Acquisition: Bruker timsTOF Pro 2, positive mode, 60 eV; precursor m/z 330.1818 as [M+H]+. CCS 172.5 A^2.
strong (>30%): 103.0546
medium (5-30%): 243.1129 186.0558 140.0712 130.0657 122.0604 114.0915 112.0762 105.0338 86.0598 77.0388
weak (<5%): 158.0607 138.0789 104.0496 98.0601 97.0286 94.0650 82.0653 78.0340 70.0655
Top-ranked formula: C18H23N3O3. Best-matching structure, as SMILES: CN(CCN1CCOCC1)C(=O)Cc1coc(-c2ccccc2)n1.
